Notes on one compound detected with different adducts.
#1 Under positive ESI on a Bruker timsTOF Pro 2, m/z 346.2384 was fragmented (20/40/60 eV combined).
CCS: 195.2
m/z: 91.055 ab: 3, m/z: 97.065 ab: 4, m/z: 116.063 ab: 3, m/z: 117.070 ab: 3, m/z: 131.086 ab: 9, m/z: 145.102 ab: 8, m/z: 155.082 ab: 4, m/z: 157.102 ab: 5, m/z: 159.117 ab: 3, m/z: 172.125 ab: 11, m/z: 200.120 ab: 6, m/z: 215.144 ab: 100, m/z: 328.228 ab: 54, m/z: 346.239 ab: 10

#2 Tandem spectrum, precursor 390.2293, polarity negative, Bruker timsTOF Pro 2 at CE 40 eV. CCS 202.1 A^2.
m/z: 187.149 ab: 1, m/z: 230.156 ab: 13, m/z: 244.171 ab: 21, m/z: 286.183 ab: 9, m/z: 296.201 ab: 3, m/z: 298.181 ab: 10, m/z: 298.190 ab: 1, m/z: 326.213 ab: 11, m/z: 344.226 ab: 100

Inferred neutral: 345.2311 from 346.2384 as [M+H]+; 345.2311 from 390.2293 as [M+HCOO]-
What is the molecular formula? C21H31NO3
Annotate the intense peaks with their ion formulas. from the [M+HCOO]- precursor, 344.226 C21H30NO3-, 326.213 C21H28NO2-, 298.181 C19H24NO2-, 244.171 C16H22NO-, 230.156 C15H20NO-
Structure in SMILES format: CC1(C)CCC(C)(C)c2cc(C(=O)NCC3(O)CCOCC3)ccc21
